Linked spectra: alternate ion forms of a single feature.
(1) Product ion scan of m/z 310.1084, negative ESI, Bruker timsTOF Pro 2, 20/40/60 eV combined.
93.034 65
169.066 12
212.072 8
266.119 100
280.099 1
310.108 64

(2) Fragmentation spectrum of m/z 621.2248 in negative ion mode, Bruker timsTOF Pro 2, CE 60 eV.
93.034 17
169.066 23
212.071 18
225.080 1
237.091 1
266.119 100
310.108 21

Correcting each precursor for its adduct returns 311.1157 from 310.1084 as [M-H]-; 311.1160 from 621.2248 as [2M-H]-.
Determine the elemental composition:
C18H17NO4
Give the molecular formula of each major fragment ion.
from the [M-H]- precursor, 266.119 C17H16NO2-, 212.072 C13H10NO2-, 169.066 C12H9O-, 93.034 C6H5O-
Q: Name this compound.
1-(3-phenoxybenzoyl)pyrrolidine-3-carboxylic acid
Please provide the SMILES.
O=C(O)C1CCN(C(=O)c2cccc(Oc3ccccc3)c2)C1
